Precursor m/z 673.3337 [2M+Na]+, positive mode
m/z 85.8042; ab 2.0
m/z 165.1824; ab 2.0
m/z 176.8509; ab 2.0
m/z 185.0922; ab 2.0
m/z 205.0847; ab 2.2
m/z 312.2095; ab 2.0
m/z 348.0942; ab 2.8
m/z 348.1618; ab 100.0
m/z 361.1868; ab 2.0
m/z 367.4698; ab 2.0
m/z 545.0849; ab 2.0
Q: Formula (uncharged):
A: C17H27NO3S
Q: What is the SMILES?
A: CCS(=O)(=O)c1ccccc1NC1CCC(OC(C)C)CC1
Q: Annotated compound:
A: 2-(ethanesulfonyl)-N-[4-(propan-2-yloxy)cyclohexyl]aniline
Q: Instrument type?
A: Bruker timsTOF Pro 2
Q: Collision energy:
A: 20 eV
Q: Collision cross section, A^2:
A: 239.9
